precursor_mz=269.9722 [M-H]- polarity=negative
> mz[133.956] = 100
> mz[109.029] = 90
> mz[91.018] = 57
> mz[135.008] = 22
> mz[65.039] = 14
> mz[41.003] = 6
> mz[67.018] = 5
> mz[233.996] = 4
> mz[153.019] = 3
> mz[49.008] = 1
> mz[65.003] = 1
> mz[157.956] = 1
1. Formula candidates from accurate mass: C7H5ClF3N3OS (+0.3 ppm), C11H7Cl2NO3 (-3.0 ppm), C10H4ClF2N3S (+4.5 ppm), C6H4ClF2N3O5 (-4.7 ppm); 14 CHNOPSFCl formulas within 5 ppm
2. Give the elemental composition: C11H7Cl2NO3
3. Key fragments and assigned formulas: 133.956 C4H2Cl2N-; 109.029 C6H5O2-; 91.018 C6H3O-
4. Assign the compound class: Organooxygen compounds
5. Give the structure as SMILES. c1(Cl)[nH]c(C(=O)c2c(O)cccc2O)cc1Cl
6. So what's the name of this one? Pyoluteorin
7. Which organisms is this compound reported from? Pseudomonas fluorescens, Pseudomonas aeruginosa
8. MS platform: Orbitrap ID-X
9. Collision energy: 60% (normalized)
